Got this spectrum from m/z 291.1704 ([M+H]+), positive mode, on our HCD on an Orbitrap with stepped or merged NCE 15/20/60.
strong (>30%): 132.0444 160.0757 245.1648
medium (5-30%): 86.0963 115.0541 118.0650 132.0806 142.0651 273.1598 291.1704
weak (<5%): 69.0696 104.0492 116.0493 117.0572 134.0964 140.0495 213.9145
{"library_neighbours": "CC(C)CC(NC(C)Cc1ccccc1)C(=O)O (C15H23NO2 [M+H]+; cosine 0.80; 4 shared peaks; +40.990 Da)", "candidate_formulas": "C16H22N2O3 (+0.3 ppm), C13H23FN2O4 (-3.7 ppm), C10H23N6O2P (+3.8 ppm), C11H22F4N2O2 (+4.8 ppm); 7 CHNOPSFCl formulas within 5 ppm", "formula": "C16H22N2O3", "fragments": "245.1648 C15H21N2O+, 160.0757 C10H10NO+, 142.0651 C10H8N+, 132.0806 C9H10N+, 132.0444 C8H6NO+, 118.0650 C8H8N+, 115.0541 C9H7+, 86.0963 C5H12N+", "diagnostic_ions": "86.0963 = leucine/isoleucine immonium", "smiles": "CCC(C)C(NC(=O)N1CCCc2ccccc21)C(=O)O"}
